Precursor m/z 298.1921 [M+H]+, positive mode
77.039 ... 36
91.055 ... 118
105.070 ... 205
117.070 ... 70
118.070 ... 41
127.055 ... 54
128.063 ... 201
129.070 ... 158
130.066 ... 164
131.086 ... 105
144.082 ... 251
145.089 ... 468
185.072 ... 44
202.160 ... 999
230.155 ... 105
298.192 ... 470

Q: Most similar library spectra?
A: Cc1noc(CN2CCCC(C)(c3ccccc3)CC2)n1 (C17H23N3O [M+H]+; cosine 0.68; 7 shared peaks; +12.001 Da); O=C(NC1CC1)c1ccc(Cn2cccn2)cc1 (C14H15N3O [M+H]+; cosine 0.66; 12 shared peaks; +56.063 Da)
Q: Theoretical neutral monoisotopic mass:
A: 297.1841
Q: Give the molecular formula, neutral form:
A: C18H23N3O
Q: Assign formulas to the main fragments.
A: 202.160 C14H20N+; 145.089 C10H11N+; 144.082 C10H10N+; 130.066 C9H8N+; 91.055 C7H7+
Q: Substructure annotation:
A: amide, benzene ring, imidazole
Q: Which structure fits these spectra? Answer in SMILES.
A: CC(C)CN(C(=O)c1ccc(Cn2ccnc2)cc1)C1CC1
Q: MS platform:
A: Bruker timsTOF Pro 2
Q: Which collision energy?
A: stepped 20/40/60 eV
Q: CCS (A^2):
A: 184.8
